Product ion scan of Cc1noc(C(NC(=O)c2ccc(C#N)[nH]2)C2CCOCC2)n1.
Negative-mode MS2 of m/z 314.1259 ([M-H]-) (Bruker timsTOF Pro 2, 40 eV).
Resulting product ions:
                  m/z    Relative intensity            annotation
=================================================================
              90.0223                    61               C5H2N2-
              91.0304                   999               C5H3N2-
             110.0611                    30               C6H8NO-
             116.0255                   235               C6H2N3-
             118.0173                    50
             134.0360                   101              C6H4N3O-
             182.0721                    54              C11H8N3-
             200.0829                   709            C11H10N3O-
             225.0782                   141             C12H9N4O-
             226.0624                    63            C12H8N3O2-
             230.0937                   202           C12H12N3O2-
